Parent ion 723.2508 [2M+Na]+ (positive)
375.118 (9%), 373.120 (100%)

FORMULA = C17H22N2O4S
PRECURSOR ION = C34H44N4NaO8S2+
INSTRUMENT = Bruker timsTOF Pro 2
COLLISION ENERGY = 40 eV
CCS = 266.2
